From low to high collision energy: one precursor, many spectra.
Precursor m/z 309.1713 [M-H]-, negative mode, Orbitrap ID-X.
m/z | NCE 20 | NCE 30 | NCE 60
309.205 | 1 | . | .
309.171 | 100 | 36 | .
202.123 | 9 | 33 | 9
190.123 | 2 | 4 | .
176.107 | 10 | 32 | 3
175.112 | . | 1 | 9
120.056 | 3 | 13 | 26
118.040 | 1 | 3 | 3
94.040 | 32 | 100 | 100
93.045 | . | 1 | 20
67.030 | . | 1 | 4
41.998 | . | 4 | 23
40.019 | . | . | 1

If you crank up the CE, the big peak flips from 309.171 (C18H21N4O-) to 94.040 (C4H4N3-).
{"fragments": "202.123 C13H16NO-; 176.107 C11H14NO-; 94.040 C4H4N3-; 93.045 C5H5N2-; 41.998 CNO-", "formula": "C18H22N4O", "smiles": "CC(C)(C)c1ccc(C(=O)N2CC(Nc3ccncn3)C2)cc1"}
